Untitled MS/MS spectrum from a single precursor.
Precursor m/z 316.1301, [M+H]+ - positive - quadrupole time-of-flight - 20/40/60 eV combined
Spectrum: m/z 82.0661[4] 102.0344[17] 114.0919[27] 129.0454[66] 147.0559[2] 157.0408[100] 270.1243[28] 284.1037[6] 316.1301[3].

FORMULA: C16H17N3O4
GROUPS: carboxylic acid; amide; methoxy; benzene ring; pyrrolidine
SMILES: COCC1(C(=O)O)CCCN1C(=O)c1cccc2nccnc12
